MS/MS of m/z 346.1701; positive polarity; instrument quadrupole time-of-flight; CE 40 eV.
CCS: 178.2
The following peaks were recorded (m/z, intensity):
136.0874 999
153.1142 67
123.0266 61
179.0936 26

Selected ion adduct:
[M+H]+
Identify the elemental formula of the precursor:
C17H24N5OS+
What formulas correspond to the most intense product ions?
153.1142 C7H13N4+, 136.0874 C7H10N3+, 123.0266 C7H7S+
Which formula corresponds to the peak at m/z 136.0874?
C7H10N3+
Proposed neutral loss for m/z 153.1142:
C10H11NOS
Anyone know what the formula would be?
C17H23N5OS
Hydrogen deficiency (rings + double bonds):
9
Structure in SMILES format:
Cc1ccc(SCCNC(=O)NC2CCCn3nc(C)nc32)cc1
